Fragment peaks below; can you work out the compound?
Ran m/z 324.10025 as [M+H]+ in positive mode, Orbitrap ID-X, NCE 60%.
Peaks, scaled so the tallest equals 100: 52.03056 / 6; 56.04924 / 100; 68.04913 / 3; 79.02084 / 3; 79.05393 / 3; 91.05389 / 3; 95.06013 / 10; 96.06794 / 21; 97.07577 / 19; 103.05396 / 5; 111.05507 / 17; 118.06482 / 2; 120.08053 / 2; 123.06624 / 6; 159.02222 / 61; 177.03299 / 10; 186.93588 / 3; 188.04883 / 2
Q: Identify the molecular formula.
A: C14H17N3O4S
Q: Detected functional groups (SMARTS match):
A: carboxylic acid, sulfonamide, benzene ring, pyrazole
Q: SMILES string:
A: Cc1c(S(=O)(=O)NCC(C(=O)O)c2ccccc2)cnn1C
